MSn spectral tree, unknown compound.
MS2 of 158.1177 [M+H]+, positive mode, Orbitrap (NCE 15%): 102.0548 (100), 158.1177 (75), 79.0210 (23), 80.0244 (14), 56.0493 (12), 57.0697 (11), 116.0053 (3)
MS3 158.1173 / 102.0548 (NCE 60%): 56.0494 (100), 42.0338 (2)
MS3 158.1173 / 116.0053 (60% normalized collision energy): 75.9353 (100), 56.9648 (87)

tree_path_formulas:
C8H16NO2+, minus C4H8 gives C4H8NO2+
{"formula": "C8H15NO2", "smiles": "CC(C)(C)N1CCC1C(=O)O"}
